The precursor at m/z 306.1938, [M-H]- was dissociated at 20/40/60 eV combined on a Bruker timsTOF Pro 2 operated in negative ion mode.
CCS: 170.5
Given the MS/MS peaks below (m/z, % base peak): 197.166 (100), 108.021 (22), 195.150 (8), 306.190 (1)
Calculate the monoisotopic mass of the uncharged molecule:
307.2008
Formula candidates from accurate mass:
C15H25N5O2 (+0.8 ppm), C14H30ClN3O2 (-5.1 ppm), C15H30FNO2S (+9.6 ppm); 9 CHNOPSFCl formulas within 10 ppm
Which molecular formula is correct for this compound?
C15H25N5O2
Which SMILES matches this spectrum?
C(C)(NC(=O)C1CCN(C(=O)Nc2cn[nH]c2)CC1)C(C)C
